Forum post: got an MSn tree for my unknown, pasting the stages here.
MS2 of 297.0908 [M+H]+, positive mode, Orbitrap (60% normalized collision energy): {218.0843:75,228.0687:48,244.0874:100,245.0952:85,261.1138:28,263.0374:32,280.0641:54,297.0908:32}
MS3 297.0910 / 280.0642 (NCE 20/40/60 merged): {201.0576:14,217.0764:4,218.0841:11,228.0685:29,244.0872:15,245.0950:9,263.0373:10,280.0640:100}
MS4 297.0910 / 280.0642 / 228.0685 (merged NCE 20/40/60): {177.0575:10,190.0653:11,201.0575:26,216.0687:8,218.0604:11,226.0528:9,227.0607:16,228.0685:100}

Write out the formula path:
C16H14ClN4+, minus H3N gives C16H11ClN3+, minus ClH3N gives C16H8N2+
So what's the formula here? C16H13ClN4. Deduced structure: Nc1ccc(-c2cnc(N)c(-c3ccc(Cl)cc3)c2)cn1.
